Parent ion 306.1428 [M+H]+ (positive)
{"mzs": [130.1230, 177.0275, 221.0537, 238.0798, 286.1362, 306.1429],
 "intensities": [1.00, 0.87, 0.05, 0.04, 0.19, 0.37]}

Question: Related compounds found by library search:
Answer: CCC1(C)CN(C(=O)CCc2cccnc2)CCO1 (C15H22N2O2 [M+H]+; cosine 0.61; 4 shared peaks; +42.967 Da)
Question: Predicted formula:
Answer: C13H18F3N3O2
Question: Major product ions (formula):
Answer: 286.1362 C13H18F2N3O2+, 238.0798 C8H11F3N3O2+, 221.0537 C8H8F3N2O2+, 177.0275 C6H4F3N2O+, 130.1230 C7H16NO+
Question: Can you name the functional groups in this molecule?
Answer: amide, morpholine, pyrazole, trifluoromethyl
Question: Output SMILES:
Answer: C(=O)(c1c(C(F)(F)F)n[nH]c1C)N1CCOC(CCC)C1
Question: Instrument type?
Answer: Bruker timsTOF Pro 2
Question: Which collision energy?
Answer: 20 eV
